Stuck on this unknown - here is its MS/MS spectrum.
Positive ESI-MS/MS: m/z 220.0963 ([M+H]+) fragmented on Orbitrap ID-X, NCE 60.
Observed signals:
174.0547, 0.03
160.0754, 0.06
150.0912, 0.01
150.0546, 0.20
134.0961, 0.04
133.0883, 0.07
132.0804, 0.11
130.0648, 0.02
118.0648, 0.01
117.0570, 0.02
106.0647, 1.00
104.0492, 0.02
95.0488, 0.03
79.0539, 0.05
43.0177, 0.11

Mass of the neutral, [M+H]+ basis: 220.0963 - 1.0073 = 219.0890 Da
Formula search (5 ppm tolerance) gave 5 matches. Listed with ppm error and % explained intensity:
C10H15F2NS -1.4 ppm, 65%
C7H14ClN5O +1.5 ppm, 16%
C6H14N5O2P +2.3 ppm, 44%
C12H13NO3 -2.4 ppm, 100%
Since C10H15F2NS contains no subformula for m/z 150.0546, and C12H13NO3 yields C8H8NO2+, the latter is preferred.
Fragments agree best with C12H13NO3, which has 7 rings plus double bonds and a -2.4 ppm error.
Sub-formulas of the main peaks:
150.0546 C8H8NO2+, loss of C4H6O
133.0883 C9H11N+, loss of C3H3O3
132.0804 C9H10N+, loss of C3H4O3
106.0647 C7H8N+, loss of C5H6O3
43.0177 C2H3O+, loss of C10H11NO2
Record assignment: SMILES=CC(=O)N1CCCc2cc(C(=O)O)ccc21; formula=C12H13NO3
